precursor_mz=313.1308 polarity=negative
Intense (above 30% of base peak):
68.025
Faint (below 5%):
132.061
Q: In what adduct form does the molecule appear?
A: [M-H]-
Q: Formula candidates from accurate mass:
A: C16H18N4O3 (+0.6 ppm), C11H27ClN4S2 (+4.8 ppm), C9H23FN6OS2 (+7.0 ppm); 41 CHNOPSFCl formulas within 10 ppm
Q: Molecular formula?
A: C16H18N4O3
Q: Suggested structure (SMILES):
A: O=C(O)C1CCCN(C(=O)c2ccccc2Cn2cncn2)C1
Q: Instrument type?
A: Bruker timsTOF Pro 2
Q: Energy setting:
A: 60 eV
Q: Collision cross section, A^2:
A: 244.9
